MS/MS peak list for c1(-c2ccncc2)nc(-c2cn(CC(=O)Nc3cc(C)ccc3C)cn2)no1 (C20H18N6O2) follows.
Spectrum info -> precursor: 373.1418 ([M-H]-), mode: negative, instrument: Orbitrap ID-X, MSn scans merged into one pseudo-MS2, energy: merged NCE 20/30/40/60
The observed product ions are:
{41.9982: 50 "CNO-"; 92.0251: 14 "C4H2N3-"; 108.0200: 14; 122.0353: 2 "C5H4N3O-"; 199.0615: 100; 211.0492: 2 "C10H5N5O-"; 212.0569: 26 "C10H6N5O-"; 226.0720: 10 "C11H8N5O-"; 373.1396: 24 "C20H17N6O2-"}
